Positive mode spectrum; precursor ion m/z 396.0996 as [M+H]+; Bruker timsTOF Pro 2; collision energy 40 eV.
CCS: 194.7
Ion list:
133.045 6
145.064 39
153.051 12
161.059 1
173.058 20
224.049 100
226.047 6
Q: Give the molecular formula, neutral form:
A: C18H16F3N3O2S
Q: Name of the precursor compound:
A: 6-methanesulfonyl-N-{1-[3-(trifluoromethyl)phenyl]ethyl}quinazolin-4-amine
Q: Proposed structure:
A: n1cnc(NC(C)c2cccc(C(F)(F)F)c2)c2cc(S(C)(=O)=O)ccc12
